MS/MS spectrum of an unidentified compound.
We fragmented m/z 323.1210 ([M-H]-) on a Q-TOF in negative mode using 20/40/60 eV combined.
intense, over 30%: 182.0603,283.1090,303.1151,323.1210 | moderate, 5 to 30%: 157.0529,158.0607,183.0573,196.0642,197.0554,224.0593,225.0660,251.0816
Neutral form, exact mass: 324.1285. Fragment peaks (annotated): 303.1151 C16H16FN2O3-, 283.1090 C16H15N2O3-, 196.0642 C12H8N2O-. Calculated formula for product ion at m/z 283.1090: C16H15N2O3-. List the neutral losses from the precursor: FH (hydrogen fluoride) to 303.1151. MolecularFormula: C16H18F2N2O3. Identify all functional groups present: amide; phenol; methoxy; benzene ring; pyridine. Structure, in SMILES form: COCCN(CC(F)F)C(=O)c1cnc2c(C)cccc2c1O.
